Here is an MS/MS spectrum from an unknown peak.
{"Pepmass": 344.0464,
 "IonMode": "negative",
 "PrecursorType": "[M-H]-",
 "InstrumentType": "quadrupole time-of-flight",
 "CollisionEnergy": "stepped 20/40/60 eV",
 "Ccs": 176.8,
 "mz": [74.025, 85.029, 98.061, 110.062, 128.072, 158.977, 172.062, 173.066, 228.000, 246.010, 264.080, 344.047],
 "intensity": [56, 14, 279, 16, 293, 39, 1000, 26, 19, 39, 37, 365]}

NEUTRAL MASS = 345.0535
PRECURSOR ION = C15H16Cl2NO4-
FRAGMENTS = 246.010 C10H10Cl2NO2-; 172.062 C7H10NO4-; 128.072 C6H10NO2-; 98.061 C5H8NO-; 74.025 C2H4NO2-
DIAGNOSTIC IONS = 74.025 = glycinate
FORMULA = C15H17Cl2NO4
RDBE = 7
GROUPS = carboxylic acid; amide; benzene ring; aryl chloride
SMILES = O=C(O)CN(CCc1ccc(Cl)cc1Cl)C(=O)C1CCOC1
